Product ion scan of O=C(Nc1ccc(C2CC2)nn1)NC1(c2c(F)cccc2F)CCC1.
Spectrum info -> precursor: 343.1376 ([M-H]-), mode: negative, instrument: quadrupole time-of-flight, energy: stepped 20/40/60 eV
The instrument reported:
134.0726, 100
159.0683, 11
280.1259, 9
CCS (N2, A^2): 199.0
